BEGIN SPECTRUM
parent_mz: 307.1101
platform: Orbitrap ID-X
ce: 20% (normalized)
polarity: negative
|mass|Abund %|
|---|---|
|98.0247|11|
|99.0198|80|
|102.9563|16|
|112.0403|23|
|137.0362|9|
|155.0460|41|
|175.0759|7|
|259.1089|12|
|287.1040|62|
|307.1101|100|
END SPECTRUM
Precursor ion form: [M-H]-
Formula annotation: C15H17FN2O4
Which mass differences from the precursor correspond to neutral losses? FH (hydrogen fluoride) to 287.1040
Write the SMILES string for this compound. COC(CNC(=O)CN1C(=O)CCC1=O)c1cccc(F)c1
